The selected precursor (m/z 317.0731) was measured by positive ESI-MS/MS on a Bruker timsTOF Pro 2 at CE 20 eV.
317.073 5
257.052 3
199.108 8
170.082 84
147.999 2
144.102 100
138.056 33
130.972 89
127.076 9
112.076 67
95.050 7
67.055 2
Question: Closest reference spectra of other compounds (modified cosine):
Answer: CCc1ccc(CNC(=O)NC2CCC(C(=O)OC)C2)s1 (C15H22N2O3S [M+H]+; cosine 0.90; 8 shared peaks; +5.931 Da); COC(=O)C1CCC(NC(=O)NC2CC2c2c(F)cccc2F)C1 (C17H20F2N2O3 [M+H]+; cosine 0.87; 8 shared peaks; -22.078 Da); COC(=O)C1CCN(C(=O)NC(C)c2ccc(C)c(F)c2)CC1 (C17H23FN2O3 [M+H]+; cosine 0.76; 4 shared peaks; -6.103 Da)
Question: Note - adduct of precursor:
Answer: [M+H]+
Question: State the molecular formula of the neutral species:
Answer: C13H17ClN2O3S
Question: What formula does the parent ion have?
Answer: C13H18ClN2O3S+
Question: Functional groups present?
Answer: ester; methoxy; urea; thiophene; aryl chloride
Question: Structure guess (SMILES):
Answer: c1cc(CNC(=O)NC2CCC(C(=O)OC)C2)sc1Cl
Question: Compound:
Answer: methyl (1S,3R)-3-({[(5-chlorothiophen-2-yl)methyl]carbamoyl}amino)cyclopentane-1-carboxylate
